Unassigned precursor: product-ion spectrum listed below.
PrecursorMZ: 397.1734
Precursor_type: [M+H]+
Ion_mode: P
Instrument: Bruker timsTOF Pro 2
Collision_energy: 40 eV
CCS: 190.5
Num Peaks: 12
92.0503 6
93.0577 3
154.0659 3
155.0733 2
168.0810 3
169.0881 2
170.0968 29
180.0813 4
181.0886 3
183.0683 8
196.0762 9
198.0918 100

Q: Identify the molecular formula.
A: C23H22F2N2O2
Q: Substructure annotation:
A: tertiary amine, benzene ring, pyridine, morpholine, aryl fluoride
Q: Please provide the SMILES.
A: Fc1ccc(C2CN(Cc3cccc(OCc4ccccn4)c3)CCO2)c(F)c1
